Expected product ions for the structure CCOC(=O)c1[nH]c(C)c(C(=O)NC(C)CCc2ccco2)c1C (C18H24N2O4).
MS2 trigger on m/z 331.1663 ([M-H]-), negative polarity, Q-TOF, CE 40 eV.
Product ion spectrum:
FAINT, up to 5% | 303.1352
MODERATE, 5 to 30% | 166.0879
INTENSE, over 30% | 94.0658, 138.0548
